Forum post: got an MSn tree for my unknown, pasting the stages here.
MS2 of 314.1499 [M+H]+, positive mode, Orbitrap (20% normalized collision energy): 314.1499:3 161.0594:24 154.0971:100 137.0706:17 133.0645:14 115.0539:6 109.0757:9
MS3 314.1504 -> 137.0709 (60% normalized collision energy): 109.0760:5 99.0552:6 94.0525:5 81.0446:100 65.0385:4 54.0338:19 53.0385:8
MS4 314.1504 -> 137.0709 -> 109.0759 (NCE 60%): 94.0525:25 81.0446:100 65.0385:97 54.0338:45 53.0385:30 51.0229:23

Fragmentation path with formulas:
C17H20N3O3+ -(C10H11NO2)-> C7H9N2O+ -(CO)-> C6H9N2+
{"formula": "C17H19N3O3", "smiles": "CCn1ccc(CC(=O)NC2CC(C(=O)O)c3ccccc32)n1"}
